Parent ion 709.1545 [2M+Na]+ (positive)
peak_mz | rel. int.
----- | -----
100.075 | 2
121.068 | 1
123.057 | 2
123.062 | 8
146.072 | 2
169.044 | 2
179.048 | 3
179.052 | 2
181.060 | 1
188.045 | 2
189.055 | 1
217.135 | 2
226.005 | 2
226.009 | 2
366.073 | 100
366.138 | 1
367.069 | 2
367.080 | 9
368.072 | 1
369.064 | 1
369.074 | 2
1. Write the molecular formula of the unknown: C14H18FN3O2S2
2. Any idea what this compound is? N-(5-tert-butyl-1,3,4-thiadiazol-2-yl)-1-(3-fluoro-4-methylphenyl)methanesulfonamide
3. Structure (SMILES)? Cc1ccc(CS(=O)(=O)Nc2nnc(C(C)(C)C)s2)cc1F
4. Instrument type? Bruker timsTOF Pro 2
5. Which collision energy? 60 eV
6. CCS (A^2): 249.7
